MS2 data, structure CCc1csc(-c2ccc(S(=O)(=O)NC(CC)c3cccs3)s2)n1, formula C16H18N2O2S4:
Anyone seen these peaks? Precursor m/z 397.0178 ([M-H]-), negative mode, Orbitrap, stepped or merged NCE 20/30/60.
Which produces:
# Tall (>30%)
56.9797; 82.9952; 138.0371; 194.0087; 222.0401; 397.0160
# Medium (5-30%)
63.9617; 146.9568; 169.0008; 208.0118; 257.9702; 313.0123
